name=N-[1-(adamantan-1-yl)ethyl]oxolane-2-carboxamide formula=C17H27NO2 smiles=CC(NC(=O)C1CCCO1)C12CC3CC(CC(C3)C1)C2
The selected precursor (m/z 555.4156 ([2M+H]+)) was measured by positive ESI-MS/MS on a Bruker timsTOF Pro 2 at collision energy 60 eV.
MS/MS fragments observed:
71.0493 15
81.0699 19
93.0694 3
95.0850 3
107.0859 8
116.0707 40
121.1022 6
135.1171 5
163.1488 100
278.2116 38
